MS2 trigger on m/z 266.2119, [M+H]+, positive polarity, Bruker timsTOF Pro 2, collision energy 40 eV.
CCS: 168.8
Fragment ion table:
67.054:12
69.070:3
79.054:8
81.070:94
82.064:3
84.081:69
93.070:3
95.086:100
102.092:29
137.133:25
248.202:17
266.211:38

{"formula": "C16H27NO2", "smiles": "C1CCCC2CCC(C(=O)N3CC(C)C(O)C3)CC12"}
